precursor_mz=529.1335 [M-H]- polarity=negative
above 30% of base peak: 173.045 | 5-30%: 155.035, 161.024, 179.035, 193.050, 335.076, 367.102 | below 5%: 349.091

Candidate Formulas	C17H24F5N8O2PS (+1.3 ppm), C17H29Cl2F5N6OS (-2.5 ppm), C26H26O12 (-3.1 ppm); 294 CHNOPSFCl formulas within 5 ppm
Formula	C26H26O12
Neutral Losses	C9H6O3 (a caffeoyl unit) to 367.102
Diagnostic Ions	179.035 = caffeate
Class	Alcohols and polyols
Smiles	COc1ccc(C=CC(=O)OC2C(O)CC(O)(C(=O)O)CC2OC(=O)C=Cc2ccc(O)c(O)c2)cc1O
Instrument	Orbitrap ID-X
Collision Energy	30% (normalized)
